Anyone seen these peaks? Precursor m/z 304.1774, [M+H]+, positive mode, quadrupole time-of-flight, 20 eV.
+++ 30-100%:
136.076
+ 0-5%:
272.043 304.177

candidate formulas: C7H23ClFN9O (+1.0 ppm), C15H21N5O2 (+2.0 ppm), C10H19F2N9 (-10.0 ppm); 14 CHNOPSFCl formulas within 10 ppm
formula: C15H21N5O2
smiles: CCc1c(C(=O)N2CC(OC)C(c3c[nH]nn3)C2)ccn1C
